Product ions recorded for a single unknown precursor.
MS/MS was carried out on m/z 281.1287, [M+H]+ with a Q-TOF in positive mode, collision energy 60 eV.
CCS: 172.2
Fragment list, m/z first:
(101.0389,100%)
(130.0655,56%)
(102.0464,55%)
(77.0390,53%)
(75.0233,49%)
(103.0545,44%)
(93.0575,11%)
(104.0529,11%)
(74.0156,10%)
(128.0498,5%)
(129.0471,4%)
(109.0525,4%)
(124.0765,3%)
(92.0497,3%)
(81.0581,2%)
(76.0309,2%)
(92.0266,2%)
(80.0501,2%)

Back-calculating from [M+H]+, 281.1287 - 1.0073 yields a neutral mass of 280.1214 Da.
Mass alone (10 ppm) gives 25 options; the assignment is C17H16N2O2, error +0.9 ppm, RDBE 11.
The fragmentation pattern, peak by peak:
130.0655 C9H8N+, loss of C8H9NO2
103.0545 C8H7+, loss of C9H10N2O2
102.0464 C8H6+, loss of C9H11N2O2
101.0389 C8H5+, loss of C9H12N2O2
93.0575 C6H7N+, loss of C11H10NO2
77.0390 C6H5+, loss of C11H12N2O2; phenyl
75.0233 C6H3+, loss of C11H14N2O2
Q: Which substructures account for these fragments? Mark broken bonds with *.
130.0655 *CNc1cccc(C#C)c1
103.0545 *c1cccc(C#C)c1
102.0464 *c1cccc(C#C)c1
101.0389 *c1cccc(C#C)c1
The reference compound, C#Cc1cccc(NCC(=O)Nc2ccc(OC)cc2)c1, has the formula C17H16N2O2.
